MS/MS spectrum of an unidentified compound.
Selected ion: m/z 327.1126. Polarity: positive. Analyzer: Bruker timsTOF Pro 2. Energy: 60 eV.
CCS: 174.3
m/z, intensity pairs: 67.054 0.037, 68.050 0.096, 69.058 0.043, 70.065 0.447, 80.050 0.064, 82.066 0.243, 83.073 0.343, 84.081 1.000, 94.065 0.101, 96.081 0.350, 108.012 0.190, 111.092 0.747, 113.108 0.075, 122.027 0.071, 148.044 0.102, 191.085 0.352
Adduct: [M+H]+
Formula: C13H18N4O4S
Smiles: CS(=O)(=O)NC1CCCN(Cc2nc(-c3ccco3)no2)C1
